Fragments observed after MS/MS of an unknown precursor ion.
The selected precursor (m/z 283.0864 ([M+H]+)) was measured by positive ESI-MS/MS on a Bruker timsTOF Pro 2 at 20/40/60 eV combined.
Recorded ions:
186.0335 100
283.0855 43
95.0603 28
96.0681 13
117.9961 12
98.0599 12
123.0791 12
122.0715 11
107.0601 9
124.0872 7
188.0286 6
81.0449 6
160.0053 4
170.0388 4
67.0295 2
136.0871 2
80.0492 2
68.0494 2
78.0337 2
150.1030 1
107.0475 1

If [M+H]+ is correct, the neutral compound is 283.0864 - 1.0073 = 282.0791 Da.
Mass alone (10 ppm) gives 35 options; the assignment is C11H14N4O3S, error +1.6 ppm, RDBE 7.
Explaining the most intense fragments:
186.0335 C6H8N3O2S+, loss of C5H7NO
170.0388 C6H8N3OS+, loss of C5H7NO2
160.0053 C5H6NO3S+, loss of C6H9N3
124.0872 C6H10N3+, loss of C5H5NO3S
122.0715 C6H8N3+, loss of C5H7NO3S
117.9961 C3H4NO2S+, loss of C8H11N3O
107.0601 C6H7N2+, loss of C5H8N2O3S
98.0599 C5H8NO+, loss of C6H7N3O2S
95.0603 C5H7N2+, loss of C6H8N2O3S
Fragments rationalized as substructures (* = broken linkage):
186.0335 *S(=O)(=O)Nc1nc(C)cc(C)n1
160.0053 *S(=O)(=O)c1c(C)noc1C
124.0872 *Nc1nc(C)cc(C)n1
122.0715 *Nc1nc(C)cc(C)n1
ID: Cc1cc(C)nc(NS(=O)(=O)c2c(C)noc2C)n1  FORMULA: C11H14N4O3S
